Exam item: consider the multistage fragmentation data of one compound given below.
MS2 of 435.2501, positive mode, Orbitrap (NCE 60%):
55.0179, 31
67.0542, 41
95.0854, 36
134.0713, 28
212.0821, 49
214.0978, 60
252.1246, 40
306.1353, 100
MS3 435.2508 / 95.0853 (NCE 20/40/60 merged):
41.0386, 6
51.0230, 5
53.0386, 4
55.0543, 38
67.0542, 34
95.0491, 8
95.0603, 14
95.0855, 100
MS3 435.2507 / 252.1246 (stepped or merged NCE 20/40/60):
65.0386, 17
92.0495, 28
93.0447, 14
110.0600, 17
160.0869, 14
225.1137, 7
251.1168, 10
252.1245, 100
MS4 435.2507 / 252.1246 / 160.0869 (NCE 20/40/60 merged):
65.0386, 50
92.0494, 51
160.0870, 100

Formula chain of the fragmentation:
C24H31N6O2+, minus C17H20N6O2 gives C7H11+
C24H31N6O2+, minus C10H17NO2 gives C14H14N5+
ADDUCT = [M+H]+
FORMULA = C24H30N6O2
SMILES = C=CC(=O)Nc1cccc(Nc2cc(N3CCCCC3CCO)nc3c(CC)cnn23)c1
NAME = CDK12-IN-E9
